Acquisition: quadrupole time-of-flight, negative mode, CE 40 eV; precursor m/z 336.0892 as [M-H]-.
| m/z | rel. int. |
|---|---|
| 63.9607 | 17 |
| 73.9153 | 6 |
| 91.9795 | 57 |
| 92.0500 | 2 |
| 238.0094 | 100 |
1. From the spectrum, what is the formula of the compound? C14H18F3NO3S
2. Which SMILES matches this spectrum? O=S(=O)(Cc1cccc(C(F)(F)F)c1)NCC1(O)CCCC1
